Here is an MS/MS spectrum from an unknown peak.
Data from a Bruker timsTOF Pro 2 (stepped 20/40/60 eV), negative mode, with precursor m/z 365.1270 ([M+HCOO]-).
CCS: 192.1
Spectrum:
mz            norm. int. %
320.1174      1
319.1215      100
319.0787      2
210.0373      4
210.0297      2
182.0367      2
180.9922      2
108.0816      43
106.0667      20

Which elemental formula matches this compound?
C17H21ClN2O2
Structural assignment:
CCOc1ccc(CNC(=O)C2(C#N)CCCCC2)cc1Cl
Compound:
N-[(3-chloro-4-ethoxyphenyl)methyl]-1-cyanocyclohexane-1-carboxamide
